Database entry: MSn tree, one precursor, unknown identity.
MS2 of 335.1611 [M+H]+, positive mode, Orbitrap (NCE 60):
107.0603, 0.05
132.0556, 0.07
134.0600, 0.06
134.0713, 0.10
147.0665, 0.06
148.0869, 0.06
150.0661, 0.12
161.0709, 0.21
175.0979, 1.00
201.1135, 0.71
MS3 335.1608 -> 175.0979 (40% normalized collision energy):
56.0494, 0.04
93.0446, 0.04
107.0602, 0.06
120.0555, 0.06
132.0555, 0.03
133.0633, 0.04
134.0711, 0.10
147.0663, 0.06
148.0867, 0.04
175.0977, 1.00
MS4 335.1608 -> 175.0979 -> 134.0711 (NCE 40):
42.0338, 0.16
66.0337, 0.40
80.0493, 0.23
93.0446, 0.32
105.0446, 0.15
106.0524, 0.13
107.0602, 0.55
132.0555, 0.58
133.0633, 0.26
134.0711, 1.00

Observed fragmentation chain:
C18H19N6O+ -(C9H8N2O)-> C9H11N4+ -(C2H3N)-> C7H8N3+
1. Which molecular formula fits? C18H18N6O
2. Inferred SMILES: Cc1cc2c(N3CCN(c4nc5ccccc5o4)CC3)nccn2n1
